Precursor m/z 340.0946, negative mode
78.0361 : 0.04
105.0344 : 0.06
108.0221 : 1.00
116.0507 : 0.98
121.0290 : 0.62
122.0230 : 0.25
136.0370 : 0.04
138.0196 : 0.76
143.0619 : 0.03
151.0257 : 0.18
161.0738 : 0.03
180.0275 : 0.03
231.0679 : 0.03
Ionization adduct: [M-H]-. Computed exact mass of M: 341.1012. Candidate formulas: C17H15N3O5 (+2.1 ppm), C13H22F2NO3PS (-2.1 ppm), C17H18ClF2NO2 (+7.2 ppm); 79 CHNOPSFCl formulas within 10 ppm. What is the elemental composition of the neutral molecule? C17H15N3O5. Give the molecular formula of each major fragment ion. 138.0196 C6H4NO3-, 121.0290 C7H5O2-, 116.0507 C8H6N-. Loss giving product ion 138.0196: C11H10N2O2. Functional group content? amide; nitro; benzene ring. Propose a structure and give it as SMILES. NC(=O)C1Cc2ccccc2N1C(=O)COc1ccc([N+](=O)[O-])cc1. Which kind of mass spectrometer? Bruker timsTOF Pro 2. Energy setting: 60 eV. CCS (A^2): 172.8.
